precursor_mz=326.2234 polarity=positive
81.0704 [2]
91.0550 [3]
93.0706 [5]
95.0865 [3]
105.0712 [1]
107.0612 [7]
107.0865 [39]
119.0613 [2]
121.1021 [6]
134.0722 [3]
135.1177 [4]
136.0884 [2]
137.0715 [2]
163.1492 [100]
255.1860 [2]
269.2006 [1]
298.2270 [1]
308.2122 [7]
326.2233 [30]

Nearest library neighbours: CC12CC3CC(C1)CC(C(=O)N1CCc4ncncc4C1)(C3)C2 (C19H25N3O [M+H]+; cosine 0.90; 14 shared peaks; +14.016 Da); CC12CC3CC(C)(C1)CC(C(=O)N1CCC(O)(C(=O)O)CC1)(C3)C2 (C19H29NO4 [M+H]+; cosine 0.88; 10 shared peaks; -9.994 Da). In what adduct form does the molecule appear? [M+H]+. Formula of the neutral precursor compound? C20H27N3O. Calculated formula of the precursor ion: C20H28N3O+. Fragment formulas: 308.2122 C20H26N3+; 163.1492 C12H19+; 107.0865 C8H11+. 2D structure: CC12CC3CC(C)(C1)CC(C(=O)N1CCc4ncncc4C1)(C3)C2. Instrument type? Bruker timsTOF Pro 2. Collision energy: 40 eV. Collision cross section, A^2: 187.9.
